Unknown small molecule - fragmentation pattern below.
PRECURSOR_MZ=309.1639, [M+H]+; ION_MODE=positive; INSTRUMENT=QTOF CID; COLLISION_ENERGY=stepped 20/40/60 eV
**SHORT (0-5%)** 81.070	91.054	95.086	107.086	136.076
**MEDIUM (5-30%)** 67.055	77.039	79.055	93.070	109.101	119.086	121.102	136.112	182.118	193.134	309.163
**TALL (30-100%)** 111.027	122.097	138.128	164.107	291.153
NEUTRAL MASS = 308.1558
PRECURSOR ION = C16H25N2O2S+
FRAGMENTS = 291.153 C16H23N2OS+, 193.134 C11H17N2O+, 164.107 C10H14NO+, 138.128 C9H16N+, 122.097 C8H12N+, 111.027 C6H7S+, 109.101 C8H13+, 93.070 C7H9+
NEUTRAL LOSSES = H2O (water) to 291.153
FORMULA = C16H24N2O2S
RDBE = 6
GROUPS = alcohol, urea, piperidine, thiophene
SMILES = Cc1cscc1CNC(=O)N1CCC2(O)CCCCC2C1
